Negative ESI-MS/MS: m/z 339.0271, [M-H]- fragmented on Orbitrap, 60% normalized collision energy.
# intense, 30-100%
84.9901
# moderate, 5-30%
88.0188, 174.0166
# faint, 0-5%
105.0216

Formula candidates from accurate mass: C11H11F3N2O5S (+0.9 ppm), C8H16Cl2F2N4O2S (+1.4 ppm), C15H17O3PS2 (-3.8 ppm); 68 CHNOPSFCl formulas within 5 ppm. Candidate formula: C11H11F3N2O5S. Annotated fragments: 88.0188 C6H2N-; 84.9901 CF3O-. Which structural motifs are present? carboxylic acid; aniline nitrogen; sulfonamide; benzene ring; trifluoromethyl. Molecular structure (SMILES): C1CN(S(=O)(=O)Nc2cc(C(=O)O)ccc2OC(F)(F)F)C1.
